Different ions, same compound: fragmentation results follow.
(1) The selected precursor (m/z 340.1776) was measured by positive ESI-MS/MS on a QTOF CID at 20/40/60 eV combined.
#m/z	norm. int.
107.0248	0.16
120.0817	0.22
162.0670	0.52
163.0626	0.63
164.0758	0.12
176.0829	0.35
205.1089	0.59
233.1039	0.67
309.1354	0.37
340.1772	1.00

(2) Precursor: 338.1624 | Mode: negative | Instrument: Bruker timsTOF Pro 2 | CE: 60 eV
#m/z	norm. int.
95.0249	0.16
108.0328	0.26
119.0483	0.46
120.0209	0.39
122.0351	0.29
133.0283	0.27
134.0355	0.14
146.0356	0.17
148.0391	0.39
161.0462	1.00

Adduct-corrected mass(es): 339.1703 from 340.1776 as [M+H]+; 339.1697 from 338.1624 as [M-H]-.
Question: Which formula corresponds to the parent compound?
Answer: C18H21N5O2
Question: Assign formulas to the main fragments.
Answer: from the [M+H]+ precursor, 309.1354 C17H17N4O2+; 233.1039 C11H13N4O2+; 205.1089 C10H13N4O+; 163.0626 C7H7N4O+; 162.0670 C8H8N3O+
Question: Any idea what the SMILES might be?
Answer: c1(NC(=O)CN(CCC)c2ncnc3onc(C)c23)ccccc1C
Question: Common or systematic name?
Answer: 2-({3-methyl-[1,2]oxazolo[5,4-d]pyrimidin-4-yl}(propyl)amino)-N-(2-methylphenyl)acetamide
